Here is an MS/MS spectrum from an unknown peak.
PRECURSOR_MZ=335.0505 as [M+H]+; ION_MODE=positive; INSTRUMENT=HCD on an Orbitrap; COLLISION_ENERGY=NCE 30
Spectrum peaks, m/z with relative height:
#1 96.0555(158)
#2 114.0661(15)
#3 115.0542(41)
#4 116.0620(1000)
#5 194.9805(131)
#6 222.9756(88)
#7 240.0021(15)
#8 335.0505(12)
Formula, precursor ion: C14H16BrN4O+
Which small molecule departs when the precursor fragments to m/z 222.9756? C4H8N4
Formula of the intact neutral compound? C14H15BrN4O
From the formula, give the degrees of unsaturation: 9
Structure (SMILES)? CC(NC(=O)C1(c2cccc(Br)c2)CC1)c1ncn[nH]1
